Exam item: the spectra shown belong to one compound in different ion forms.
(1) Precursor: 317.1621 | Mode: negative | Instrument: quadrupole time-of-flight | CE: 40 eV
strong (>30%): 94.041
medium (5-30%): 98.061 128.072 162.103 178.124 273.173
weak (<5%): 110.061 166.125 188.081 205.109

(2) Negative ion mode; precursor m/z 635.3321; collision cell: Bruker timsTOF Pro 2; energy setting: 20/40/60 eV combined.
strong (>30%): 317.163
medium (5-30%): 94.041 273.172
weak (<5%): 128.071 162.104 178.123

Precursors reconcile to 318.1694 from 317.1621 as [M-H]-, 318.1697 from 635.3321 as [2M-H]-.
1. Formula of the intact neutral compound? C16H22N4O3
2. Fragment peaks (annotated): from the [M-H]- precursor, 178.124 C11H16NO-, 162.103 C9H12N3-, 128.072 C6H10NO2-, 98.061 C5H8NO-, 94.041 C4H4N3-
3. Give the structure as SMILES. C1CN(C(=O)C2CCN(c3cnccn3)CC2)CC1(C)C(=O)O
